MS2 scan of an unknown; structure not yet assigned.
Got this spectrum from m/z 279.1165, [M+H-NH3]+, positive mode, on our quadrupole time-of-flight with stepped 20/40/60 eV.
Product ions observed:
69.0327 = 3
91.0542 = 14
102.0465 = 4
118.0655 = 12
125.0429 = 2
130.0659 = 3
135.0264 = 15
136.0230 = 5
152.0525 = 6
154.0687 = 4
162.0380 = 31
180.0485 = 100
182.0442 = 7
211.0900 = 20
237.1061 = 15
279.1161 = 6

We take [M+H-NH3]+, so the intact neutral weighs 279.1165 + 16.0193 = 295.1358 Da.
Within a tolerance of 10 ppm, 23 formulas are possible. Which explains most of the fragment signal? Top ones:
C12H15F2N7 +0.2 ppm, 71%
C14H21N3O2S +1.1 ppm, 97%
C9H16F3N7O -3.6 ppm, 72%
C11H19F2N3O4 +4.8 ppm, 86%
Unlike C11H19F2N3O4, C14H21N3O2S can explain m/z 136.0230, namely as C7H6NS+.
Best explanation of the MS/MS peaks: C14H21N3O2S (+1.1 ppm, RDBE 6).
My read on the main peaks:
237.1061 C12H17N2OS+, loss of C2H2O
211.0900 C10H15N2OS+, loss of C4H4O
180.0485 C9H10NOS+, loss of C5H9NO
162.0380 C9H8NS+, loss of C5H11NO2
135.0264 C8H7S+, loss of C6H12N2O2
All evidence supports C14H21N3O2S with the connectivity CC(CC(N)=O)N(C)C(=O)c1scnc1C1CCCC1.
Mirror-image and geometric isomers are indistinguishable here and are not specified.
